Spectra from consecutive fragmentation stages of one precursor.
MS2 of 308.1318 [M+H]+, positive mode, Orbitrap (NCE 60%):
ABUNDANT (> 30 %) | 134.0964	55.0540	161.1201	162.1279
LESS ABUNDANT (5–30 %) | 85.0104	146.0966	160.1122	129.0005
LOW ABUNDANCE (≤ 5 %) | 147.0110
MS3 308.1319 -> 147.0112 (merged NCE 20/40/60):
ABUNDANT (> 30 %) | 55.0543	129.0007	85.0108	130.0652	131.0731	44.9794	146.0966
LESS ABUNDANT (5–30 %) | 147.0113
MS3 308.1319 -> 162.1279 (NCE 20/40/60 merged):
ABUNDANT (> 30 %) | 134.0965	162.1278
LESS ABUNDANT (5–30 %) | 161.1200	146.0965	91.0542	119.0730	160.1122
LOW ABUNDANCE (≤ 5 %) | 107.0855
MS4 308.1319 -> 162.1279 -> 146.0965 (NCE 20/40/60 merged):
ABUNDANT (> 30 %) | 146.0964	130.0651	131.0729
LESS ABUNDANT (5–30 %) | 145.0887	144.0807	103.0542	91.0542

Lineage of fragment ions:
C16H22NO3S+ -(C11H15N)-> C5H7O3S+
C16H22NO3S+ -(C5H6O3S)-> C11H16N+ -(CH4)-> C10H12N+
Elemental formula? C16H21NO3S. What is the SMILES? Cc1cc(C)c2c(c1)N(C(=O)C1CCS(=O)(=O)C1)CCC2.
